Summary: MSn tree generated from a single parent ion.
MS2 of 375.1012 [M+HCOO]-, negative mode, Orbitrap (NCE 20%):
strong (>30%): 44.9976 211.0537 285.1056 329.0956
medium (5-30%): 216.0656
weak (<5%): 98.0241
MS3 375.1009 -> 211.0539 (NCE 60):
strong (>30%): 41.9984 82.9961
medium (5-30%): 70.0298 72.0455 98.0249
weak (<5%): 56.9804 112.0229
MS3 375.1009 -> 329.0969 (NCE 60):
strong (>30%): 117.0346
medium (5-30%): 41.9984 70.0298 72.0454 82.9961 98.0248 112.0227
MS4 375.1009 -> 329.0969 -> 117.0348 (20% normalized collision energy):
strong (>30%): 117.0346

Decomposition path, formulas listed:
C18H19N2O5S- -(C9H8O3)-> C9H11N2O2S-
C18H19N2O5S- -(CH2O2)-> C17H17N2O3S- -(C9H12N2O2S)-> C8H5O-
{"formula": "C17H18N2O3S", "smiles": "CC(O)(CNC(=O)NCc1cccs1)c1cc2ccccc2o1"}
